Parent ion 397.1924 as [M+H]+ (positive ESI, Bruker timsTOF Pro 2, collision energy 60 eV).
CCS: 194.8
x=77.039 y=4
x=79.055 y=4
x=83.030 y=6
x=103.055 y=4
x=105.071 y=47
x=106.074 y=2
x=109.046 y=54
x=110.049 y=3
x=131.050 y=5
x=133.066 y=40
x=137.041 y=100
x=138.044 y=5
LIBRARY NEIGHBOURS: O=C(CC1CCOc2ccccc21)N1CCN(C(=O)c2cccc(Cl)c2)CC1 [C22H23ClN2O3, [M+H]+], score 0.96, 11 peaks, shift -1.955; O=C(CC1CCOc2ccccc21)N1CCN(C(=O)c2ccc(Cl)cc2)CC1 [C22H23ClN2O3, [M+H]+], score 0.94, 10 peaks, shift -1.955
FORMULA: C23H25FN2O3
DIAGNOSTIC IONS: 109.046 = fluorobenzyl
GROUPS: amide; benzene ring; piperazine; aryl fluoride
SMILES: C(=O)(CC1CCOc2ccccc21)N1CCN(C(=O)c2ccc(C)c(F)c2)CC1
